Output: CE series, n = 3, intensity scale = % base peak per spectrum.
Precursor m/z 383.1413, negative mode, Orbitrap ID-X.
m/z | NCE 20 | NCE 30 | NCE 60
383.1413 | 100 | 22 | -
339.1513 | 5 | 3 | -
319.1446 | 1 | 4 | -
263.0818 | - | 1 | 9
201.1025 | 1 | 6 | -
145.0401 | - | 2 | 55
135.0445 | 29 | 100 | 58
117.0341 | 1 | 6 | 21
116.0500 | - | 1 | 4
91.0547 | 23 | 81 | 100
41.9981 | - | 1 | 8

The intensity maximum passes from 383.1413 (C21H20FN2O4-) at low energy to 91.0547 (C7H7-) at high energy.
Ion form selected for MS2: [M-H]-. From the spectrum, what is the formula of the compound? C21H21FN2O4. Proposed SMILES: O=C(Cc1cccc(C(=O)O)c1)NC1CCN(C(=O)c2ccccc2F)CC1.
